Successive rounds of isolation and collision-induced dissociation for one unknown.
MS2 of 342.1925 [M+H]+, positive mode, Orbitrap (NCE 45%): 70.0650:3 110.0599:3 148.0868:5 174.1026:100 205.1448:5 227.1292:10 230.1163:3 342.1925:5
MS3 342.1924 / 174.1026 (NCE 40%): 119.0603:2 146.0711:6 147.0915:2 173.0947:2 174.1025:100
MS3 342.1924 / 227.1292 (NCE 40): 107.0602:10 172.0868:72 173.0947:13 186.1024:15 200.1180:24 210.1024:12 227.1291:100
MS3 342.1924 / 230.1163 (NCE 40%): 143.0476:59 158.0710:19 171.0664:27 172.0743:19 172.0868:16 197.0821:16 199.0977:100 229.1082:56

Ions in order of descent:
C18H24N5O2+, minus C8H12N2O2 gives C10H12N3+
C18H24N5O2+, minus C5H9NO2 gives C13H15N4+
C18H24N5O2+, minus C6H10NO gives C12H14N4O+
Question: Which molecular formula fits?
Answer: C18H23N5O2
Question: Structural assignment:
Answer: Cc1noc(C)c1CC(=O)N(C)C1CN(c2cc3c(nn2)CCC3)C1
Question: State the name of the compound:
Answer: N-(1-{5H,6H,7H-cyclopenta[c]pyridazin-3-yl}azetidin-3-yl)-2-(3,5-dimethyl-1,2-oxazol-4-yl)-N-methylacetamide
